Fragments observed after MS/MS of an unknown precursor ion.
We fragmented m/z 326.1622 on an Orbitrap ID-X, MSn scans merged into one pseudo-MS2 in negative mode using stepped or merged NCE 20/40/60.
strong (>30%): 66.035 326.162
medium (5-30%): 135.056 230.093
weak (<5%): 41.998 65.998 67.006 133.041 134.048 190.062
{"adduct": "[M-H]-", "formula": "C17H21N5O2", "smiles": "Cn1cc(CC2CCN(C(=O)c3cc(=O)[nH]c(C4CC4)n3)C2)cn1"}
